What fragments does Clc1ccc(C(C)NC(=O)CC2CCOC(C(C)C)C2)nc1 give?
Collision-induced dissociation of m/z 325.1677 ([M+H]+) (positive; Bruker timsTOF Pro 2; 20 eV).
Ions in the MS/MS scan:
109.1018   3 = C8H13+,
140.0268   42 = C7H7ClN+,
157.0534   100 = C7H10ClN2+,
169.1230   15 = C10H17O2+,
307.1577   25 = C17H24ClN2O+,
325.1682   32 = C17H26ClN2O2+
Ion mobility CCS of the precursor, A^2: 181.6
